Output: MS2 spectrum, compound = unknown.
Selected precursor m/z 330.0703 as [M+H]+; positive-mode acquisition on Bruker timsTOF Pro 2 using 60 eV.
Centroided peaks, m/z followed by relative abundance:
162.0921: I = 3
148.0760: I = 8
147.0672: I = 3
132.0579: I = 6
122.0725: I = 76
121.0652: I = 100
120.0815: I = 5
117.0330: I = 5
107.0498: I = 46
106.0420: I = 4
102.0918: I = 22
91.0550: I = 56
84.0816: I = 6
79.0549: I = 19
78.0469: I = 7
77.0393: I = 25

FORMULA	C14H20BrNO3
SMILES	CCCC(=O)N(C)C(CO)c1cc(OC)ccc1Br
